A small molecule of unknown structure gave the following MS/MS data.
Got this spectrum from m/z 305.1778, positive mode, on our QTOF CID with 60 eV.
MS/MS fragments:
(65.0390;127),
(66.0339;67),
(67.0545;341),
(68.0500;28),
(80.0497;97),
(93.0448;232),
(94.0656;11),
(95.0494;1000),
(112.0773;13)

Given [M+H]+, one obtains M = 305.1778 - 1.0073 = 304.1705 Da.
17 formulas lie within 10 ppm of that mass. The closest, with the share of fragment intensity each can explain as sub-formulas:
C13H22F2N4O2 -1.8 ppm, 100%
C16H21FN4O +1.9 ppm, 100%
C14H26FN2O2P -3.5 ppm, 100%
C11H24N6O2S +7.8 ppm, 100%
Coverage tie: C16H21FN4O and C13H22F2N4O2. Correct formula C16H21FN4O, mass error +1.9 ppm, RDBE 8.
Fragment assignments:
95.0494 C6H7O+, loss of C10H15FN4
93.0448 C5H5N2+, loss of C11H17FN2O
80.0497 C5H6N+, loss of C11H16FN3O
67.0545 C5H7+, loss of C11H15FN4O
66.0339 C4H4N+, loss of C12H18FN3O
65.0390 C5H5+, loss of C11H17FN4O
Possible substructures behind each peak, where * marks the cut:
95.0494 *C(=O)C1=CCCC1
93.0448 *Cc1cncnc1
67.0545 *C1=CCCC1
65.0390 *C1=CCCC1
The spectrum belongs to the C16H21FN4O compound C1CC=C(C(=O)NCC2CC(F)CN2Cc2cncnc2)C1.
Alternative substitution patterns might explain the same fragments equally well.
